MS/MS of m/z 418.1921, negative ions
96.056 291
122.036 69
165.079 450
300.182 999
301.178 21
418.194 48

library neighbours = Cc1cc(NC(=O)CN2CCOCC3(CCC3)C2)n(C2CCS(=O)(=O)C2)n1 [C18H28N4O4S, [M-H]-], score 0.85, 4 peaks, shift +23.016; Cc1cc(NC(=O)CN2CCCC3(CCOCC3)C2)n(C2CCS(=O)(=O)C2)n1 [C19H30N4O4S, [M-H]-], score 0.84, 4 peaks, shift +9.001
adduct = [M-H]-
formula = C20H29N5O3S
smiles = Cc1cc(NC(=O)CN(C)Cc2ccccc2N(C)C)n(C2CCS(=O)(=O)C2)n1
instrument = Bruker timsTOF Pro 2
collision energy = stepped 20/40/60 eV
ccs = 213.0
